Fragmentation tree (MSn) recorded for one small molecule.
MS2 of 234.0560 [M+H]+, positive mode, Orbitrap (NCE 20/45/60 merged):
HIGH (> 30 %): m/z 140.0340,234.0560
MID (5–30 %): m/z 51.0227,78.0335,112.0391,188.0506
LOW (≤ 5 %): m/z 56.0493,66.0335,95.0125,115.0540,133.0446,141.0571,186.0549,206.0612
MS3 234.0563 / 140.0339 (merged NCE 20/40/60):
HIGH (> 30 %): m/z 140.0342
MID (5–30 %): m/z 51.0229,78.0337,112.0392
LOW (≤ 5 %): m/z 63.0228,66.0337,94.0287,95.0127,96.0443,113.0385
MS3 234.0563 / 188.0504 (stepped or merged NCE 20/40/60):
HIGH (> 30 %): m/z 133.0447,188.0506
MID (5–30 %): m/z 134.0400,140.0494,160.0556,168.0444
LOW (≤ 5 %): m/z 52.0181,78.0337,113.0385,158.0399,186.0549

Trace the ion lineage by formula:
C12H9FNO3+, minus C6H3F gives C6H6NO3+
C12H9FNO3+, minus CH2O2 gives C11H7FNO+
{"formula": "C12H8FNO3", "smiles": "O=C(O)c1ccc(Oc2ccccc2F)nc1"}
